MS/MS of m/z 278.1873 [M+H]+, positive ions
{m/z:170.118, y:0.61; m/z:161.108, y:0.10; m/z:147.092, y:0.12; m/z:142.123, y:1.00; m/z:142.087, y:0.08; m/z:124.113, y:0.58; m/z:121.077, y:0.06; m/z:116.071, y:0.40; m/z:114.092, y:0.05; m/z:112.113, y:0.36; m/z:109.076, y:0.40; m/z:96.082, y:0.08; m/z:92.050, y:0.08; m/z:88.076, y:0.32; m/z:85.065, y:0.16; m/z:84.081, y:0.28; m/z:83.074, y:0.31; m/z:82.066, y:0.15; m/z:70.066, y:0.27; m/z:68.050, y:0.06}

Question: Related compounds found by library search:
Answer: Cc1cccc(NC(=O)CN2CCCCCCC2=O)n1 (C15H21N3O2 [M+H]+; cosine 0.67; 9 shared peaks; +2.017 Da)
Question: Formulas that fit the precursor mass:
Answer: C13H28NO3P (-2.4 ppm), C15H23N3O2 (+3.6 ppm), C10H24ClN7 (+6.7 ppm), C12H27N3O2S (-8.6 ppm), C8H20FN9O (+9.2 ppm); 9 CHNOPSFCl formulas within 10 ppm
Question: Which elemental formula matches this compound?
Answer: C15H23N3O2
Question: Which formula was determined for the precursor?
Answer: C15H24N3O2+
Question: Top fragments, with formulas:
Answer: 170.118 C9H16NO2+, 142.123 C8H16NO+, 124.113 C8H14N+, 116.071 C5H10NO2+, 109.076 C6H9N2+
Question: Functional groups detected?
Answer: carboxylic acid, tertiary amine, pyridine, piperidine
Question: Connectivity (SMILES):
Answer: CCC(C(=O)O)N1CCC(Nc2cccc(C)n2)CC1
Question: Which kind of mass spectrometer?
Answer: Bruker timsTOF Pro 2
Question: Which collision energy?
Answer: 40 eV
